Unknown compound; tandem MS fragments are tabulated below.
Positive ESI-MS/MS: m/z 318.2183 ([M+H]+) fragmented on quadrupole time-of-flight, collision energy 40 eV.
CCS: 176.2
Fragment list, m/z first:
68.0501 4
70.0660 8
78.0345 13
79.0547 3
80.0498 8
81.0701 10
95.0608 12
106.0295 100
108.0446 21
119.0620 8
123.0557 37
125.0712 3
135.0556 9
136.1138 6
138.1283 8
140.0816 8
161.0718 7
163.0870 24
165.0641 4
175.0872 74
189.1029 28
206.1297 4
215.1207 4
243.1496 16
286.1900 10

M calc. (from [M+H]+): 318.2183 - 1.0073 = 317.2110 Da
The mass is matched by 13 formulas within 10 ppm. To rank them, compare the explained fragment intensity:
C18H27N3O2 +2.2 ppm, 92%
C13H28ClN7 +4.9 ppm, 91%
C11H24FN9O +7.1 ppm, 41%
In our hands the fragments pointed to C18H27N3O2: +2.2 ppm, RDBE 7.
Main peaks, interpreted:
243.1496 C15H19N2O+, loss of C3H9NO
189.1029 C11H13N2O+, loss of C7H15NO
175.0872 C10H11N2O+, loss of C8H17NO
163.0870 C9H11N2O+, loss of C9H17NO
123.0557 C6H7N2O+, loss of C12H21NO
108.0446 C6H6NO+, loss of C12H22N2O
106.0295 C6H4NO+, loss of C12H24N2O
Structure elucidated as COC1(CN2CCCN(C(=O)c3ccncc3)CC2)CCCC1; its formula is C18H27N3O2.
